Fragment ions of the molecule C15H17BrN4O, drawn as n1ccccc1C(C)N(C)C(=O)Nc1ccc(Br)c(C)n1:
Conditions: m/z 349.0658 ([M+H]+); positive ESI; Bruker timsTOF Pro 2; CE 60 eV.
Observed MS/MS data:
78.0345 11 C5H4N+
90.0344 10 C6H4N+
91.0418 13 C6H5N+
106.0656 100 C7H8N+
142.9496 73
169.9604 97 C6H5BrN+
212.9665 34 C7H6BrN2O+
